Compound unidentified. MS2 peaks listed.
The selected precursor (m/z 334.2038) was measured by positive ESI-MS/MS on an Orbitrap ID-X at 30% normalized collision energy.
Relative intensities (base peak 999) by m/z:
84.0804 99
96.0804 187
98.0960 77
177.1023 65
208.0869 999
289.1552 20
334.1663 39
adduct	[M+H]+
formula	C20H23N5
groups	tertiary amine, aniline nitrogen, benzene ring, pyridine, pyrrolidine, pyrimidine
smiles	CN1CCC(CN(C)c2nc(-c3cccnc3)nc3ccccc23)C1
